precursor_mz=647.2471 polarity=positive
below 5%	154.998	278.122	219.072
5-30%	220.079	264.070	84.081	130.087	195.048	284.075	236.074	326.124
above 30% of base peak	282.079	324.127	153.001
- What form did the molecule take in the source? [2M+H]+
- Neutral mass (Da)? 323.1191
- Anyone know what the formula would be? C16H21NO4S
- Main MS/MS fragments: 324.127 C16H22NO4S+, 282.079 C13H16NO4S+, 236.074 C12H14NO2S+, 220.079 C12H14NOS+, 195.048 C10H11O2S+, 153.001 C7H5O2S+, 130.087 C6H12NO2+, 84.081 C5H10N+
- Which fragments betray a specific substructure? 84.081 = tetrahydropyridinium (piperidine type)
- Ring/double-bond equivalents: 7
- Best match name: (2R)-1-[4-(propane-2-sulfinyl)benzoyl]piperidine-2-carboxylic acid
- Proposed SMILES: C1CCN(C(=O)c2ccc(S(=O)C(C)C)cc2)C(C(=O)O)C1
- Which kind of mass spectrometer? Bruker timsTOF Pro 2
- Energy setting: 40 eV
- CCS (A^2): 245.7
